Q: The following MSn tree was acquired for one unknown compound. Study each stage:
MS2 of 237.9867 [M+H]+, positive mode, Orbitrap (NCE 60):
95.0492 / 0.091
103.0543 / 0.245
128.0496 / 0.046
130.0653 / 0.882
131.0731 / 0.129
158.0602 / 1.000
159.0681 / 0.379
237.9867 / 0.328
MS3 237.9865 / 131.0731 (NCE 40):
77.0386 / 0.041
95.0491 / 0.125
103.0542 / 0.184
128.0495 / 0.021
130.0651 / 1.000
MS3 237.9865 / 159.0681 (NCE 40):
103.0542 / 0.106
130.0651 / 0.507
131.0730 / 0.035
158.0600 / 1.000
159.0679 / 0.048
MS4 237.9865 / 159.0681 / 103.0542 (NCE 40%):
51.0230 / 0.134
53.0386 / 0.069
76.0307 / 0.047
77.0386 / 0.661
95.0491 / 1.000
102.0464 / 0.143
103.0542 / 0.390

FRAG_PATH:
C10H9BrNO+, minus CBrO gives C9H9N+
C10H9BrNO+, minus Br gives C10H9NO+
{"formula": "C10H8BrNO", "smiles": "Cc1cc(Br)c(O)c2ncccc12", "name": "Tilbroquinol"}
